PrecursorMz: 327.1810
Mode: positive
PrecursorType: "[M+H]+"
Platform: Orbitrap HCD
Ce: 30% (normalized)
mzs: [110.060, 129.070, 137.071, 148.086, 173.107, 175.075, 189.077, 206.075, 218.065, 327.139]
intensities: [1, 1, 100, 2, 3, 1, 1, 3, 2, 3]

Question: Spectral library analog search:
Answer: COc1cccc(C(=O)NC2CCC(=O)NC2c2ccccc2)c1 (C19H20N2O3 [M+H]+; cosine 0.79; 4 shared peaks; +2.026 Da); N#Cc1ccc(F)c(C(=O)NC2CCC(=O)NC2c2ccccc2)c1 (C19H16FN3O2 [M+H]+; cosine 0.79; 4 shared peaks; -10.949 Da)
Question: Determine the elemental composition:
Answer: C18H22N4O2
Question: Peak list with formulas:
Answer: 137.071 C7H9N2O+
Question: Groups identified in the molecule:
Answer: amide; lactam; benzene ring; pyrazole
Question: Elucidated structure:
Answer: CCc1nn(C)cc1C(=O)NC1CCC(=O)NC1c1ccccc1
Question: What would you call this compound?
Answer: rac-3-ethyl-1-methyl-N-[(2R,3S)-6-oxo-2-phenylpiperidin-3-yl]-1H-pyrazole-4-carboxamide
